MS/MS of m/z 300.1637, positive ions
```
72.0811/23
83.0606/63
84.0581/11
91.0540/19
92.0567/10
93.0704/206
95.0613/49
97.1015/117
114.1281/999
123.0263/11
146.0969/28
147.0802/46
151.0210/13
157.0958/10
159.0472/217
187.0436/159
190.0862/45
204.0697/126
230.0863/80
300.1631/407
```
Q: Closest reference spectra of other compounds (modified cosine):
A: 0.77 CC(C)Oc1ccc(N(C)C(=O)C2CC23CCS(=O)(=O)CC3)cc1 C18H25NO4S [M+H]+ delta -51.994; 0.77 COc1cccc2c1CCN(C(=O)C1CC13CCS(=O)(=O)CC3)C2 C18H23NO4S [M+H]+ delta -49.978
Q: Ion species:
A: [M+H-H2O]+
Q: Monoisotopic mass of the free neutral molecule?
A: 317.1661
Q: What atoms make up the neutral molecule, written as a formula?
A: C15H27NO4S
Q: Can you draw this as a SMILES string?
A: CC(C)C(NC(=O)C1CC12CCS(=O)(=O)CC2)C(C)(C)O
Q: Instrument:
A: Bruker timsTOF Pro 2
Q: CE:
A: 20 eV
Q: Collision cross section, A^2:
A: 171.8
